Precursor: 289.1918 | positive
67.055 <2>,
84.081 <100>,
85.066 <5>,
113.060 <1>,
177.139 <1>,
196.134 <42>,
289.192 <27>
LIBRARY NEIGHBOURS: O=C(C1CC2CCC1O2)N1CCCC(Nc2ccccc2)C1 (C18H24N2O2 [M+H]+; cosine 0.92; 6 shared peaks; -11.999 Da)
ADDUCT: [M+H]+
CANDIDATE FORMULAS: C17H24N2O2 (+2.6 ppm), C16H29ClO2 (-3.8 ppm), C10H21FN8O (+7.9 ppm), C14H28N2O2S (-9.1 ppm), C12H22F2N6 (-10.0 ppm); 11 CHNOPSFCl formulas within 10 ppm
FORMULA: C17H24N2O2
FRAGMENTS: 196.134 C11H18NO2+; 85.066 C5H9O+; 84.081 C5H10N+
SMILES: O=C(C1CCOCC1)N1CCCC(Nc2ccccc2)C1
INSTRUMENT: Bruker timsTOF Pro 2
COLLISION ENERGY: stepped 20/40/60 eV
CCS: 172.4
